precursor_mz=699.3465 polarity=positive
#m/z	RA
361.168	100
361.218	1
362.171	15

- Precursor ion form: [2M+Na]+
- Formula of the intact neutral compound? C16H26N4O2S
- RDBE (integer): 6
- Instrument: Bruker timsTOF Pro 2
- CE: 40 eV
- CCS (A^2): 263.9
